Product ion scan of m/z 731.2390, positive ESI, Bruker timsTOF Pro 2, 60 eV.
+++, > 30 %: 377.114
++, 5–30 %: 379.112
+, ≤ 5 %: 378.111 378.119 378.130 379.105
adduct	[2M+Na]+
formula	C19H19ClN4O
precursor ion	C38H38Cl2N8NaO2+
